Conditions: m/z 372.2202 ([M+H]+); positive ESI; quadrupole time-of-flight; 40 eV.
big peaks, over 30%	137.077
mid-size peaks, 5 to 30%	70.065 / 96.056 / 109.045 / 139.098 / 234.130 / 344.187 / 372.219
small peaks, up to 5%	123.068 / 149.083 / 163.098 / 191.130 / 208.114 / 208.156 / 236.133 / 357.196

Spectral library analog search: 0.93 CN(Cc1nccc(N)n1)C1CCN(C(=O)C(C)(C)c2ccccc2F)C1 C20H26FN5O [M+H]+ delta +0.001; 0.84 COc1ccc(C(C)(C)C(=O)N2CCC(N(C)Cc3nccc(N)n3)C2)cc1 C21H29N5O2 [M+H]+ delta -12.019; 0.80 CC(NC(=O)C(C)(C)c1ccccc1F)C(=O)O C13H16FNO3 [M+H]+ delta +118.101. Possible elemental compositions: C17H27F2N5O2 (-1.0 ppm), C20H26FN5O (+2.1 ppm), C12H30FN7O3S (+3.9 ppm), C15H29N7O2S (+6.9 ppm); 40 CHNOPSFCl formulas within 10 ppm. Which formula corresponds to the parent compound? C20H26FN5O. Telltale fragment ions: 109.045 = fluorobenzyl; 70.065 = pyrrolinium (proline/pyrrolidine immonium). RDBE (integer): 10. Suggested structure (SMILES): CN(Cc1nccc(N)n1)C1CCN(C(=O)C(C)(C)c2cccc(F)c2)C1.
